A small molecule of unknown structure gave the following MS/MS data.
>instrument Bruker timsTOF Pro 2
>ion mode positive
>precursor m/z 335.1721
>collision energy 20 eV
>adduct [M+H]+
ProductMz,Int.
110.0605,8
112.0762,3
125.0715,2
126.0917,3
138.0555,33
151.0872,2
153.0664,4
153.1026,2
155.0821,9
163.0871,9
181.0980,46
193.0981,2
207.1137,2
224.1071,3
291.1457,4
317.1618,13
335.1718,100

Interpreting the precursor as [M+H]+ gives M = 335.1721 - 1.0073, i.e. 334.1648 Da.
Entry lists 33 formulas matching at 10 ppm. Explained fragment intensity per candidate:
C16H22N4O4 +2.1 ppm, 98%
C10H23N8O3P +5.2 ppm, 91%
C14H21F3N4O2 +9.5 ppm, 91%
The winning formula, C16H22N4O4, shows a +2.1 ppm deviation and RDBE 8.
Major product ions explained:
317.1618 C16H21N4O3+, loss of water (H2O)
181.0980 C9H13N2O2+, loss of C7H10N2O2
163.0871 C9H11N2O+, loss of C7H12N2O3
155.0821 C7H11N2O2+, loss of C9H12N2O2
138.0555 C7H8NO2+, loss of C9H15N3O2
Explained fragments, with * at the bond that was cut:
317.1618 *CC(NC(=O)c1oc(CC)nc1C)C(C*)Oc1cnn(CC)c1
181.0980 *C1COCC1Oc1cnn(CC)c1
155.0821 *NC(=O)c1oc(CC)nc1C
138.0555 *C(=O)c1oc(CC)nc1C
The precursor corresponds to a C16H22N4O4 species with structure C(C)c1nc(C)c(C(=O)NC2COCC2Oc2cnn(CC)c2)o1.
Exact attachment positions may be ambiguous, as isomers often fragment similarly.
